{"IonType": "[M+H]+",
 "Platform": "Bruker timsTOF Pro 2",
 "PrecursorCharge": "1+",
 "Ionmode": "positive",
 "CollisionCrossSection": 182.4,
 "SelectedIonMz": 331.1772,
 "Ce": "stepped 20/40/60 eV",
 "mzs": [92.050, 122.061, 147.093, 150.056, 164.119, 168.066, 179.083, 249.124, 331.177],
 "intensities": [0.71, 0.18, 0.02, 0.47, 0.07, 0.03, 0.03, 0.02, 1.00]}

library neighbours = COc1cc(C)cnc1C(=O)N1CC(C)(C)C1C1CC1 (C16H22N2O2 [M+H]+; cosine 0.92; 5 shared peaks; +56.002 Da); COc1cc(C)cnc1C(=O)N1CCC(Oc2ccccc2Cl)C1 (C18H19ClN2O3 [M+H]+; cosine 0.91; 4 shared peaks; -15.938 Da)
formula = C17H22N4O3
smiles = COc1cc(C)cnc1C(=O)N1CC(CO)C(c2cnn(C)c2)C1
name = [(3S,4R)-1-(3-methoxy-5-methylpyridine-2-carbonyl)-4-(1-methyl-1H-pyrazol-4-yl)pyrrolidin-3-yl]methanol
